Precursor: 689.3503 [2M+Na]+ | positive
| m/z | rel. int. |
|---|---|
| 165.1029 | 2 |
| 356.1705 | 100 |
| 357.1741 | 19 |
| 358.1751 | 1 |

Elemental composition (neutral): C16H23N5O3
Proposed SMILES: CCCCn1ncc(C(=O)N2CCOCC2c2nnc(C)o2)c1C
What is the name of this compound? 4-(1-butyl-5-methyl-1H-pyrazole-4-carbonyl)-3-(5-methyl-1,3,4-oxadiazol-2-yl)morpholine
MS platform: Bruker timsTOF Pro 2
Which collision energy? 60 eV
CCS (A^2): 265.3
